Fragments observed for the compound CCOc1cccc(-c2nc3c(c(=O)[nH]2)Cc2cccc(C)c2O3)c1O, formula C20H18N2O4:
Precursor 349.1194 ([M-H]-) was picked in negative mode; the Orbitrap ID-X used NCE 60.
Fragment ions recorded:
105.021	137
106.029	34
133.016	85
134.024	999
292.084	93
320.078	184
